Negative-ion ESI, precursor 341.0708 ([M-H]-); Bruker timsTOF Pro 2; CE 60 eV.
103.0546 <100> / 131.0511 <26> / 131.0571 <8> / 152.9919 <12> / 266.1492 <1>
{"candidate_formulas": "C11H20ClF4O3P (+1.8 ppm), C10H13F3N4O6 (-1.9 ppm), C18H15ClN2O3 (+2.8 ppm), C9H20ClN6O2PS (-4.0 ppm); 105 CHNOPSFCl formulas within 10 ppm", "formula": "C18H15ClN2O3", "fragments": "131.0511 C9H7O-; 103.0546 C8H7-", "smiles": "CNC(=O)c1cc(NC(=O)c2oc3ccccc3c2C)ccc1Cl"}
